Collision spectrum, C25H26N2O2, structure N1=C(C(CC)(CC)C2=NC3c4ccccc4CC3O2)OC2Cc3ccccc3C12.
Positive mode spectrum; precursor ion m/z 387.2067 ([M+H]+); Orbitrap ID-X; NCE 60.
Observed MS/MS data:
strong (>30%): 115.0538 [C9H7+] 133.0643 [C9H9O+]
medium (5-30%): 91.0538 [C7H7+] 96.0803 [C6H10N+] 105.0694 [C8H9+] 255.1492 [C16H19N2O+]
weak (<5%): 55.0175 [C3H3O+] 79.0538 [C6H7+]
